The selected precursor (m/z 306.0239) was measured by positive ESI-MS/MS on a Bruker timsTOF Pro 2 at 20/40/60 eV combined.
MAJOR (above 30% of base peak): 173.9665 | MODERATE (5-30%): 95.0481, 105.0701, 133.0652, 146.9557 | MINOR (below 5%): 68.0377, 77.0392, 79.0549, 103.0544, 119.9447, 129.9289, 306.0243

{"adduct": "[M+H]+", "neutral_mass": "305.0164", "precursor_ion": "C13H13BrN3O+", "fragments": "173.9665 C4H5BrN3+, 133.0652 C9H9O+, 105.0701 C8H9+", "diagnostic_ions": "77.0392 = phenyl", "formula": "C13H12BrN3O", "rdbe": "9", "groups": "aniline nitrogen; benzene ring; pyrimidine; aryl bromide", "smiles": "Brc1cncnc1NC1CCOc2ccccc21"}
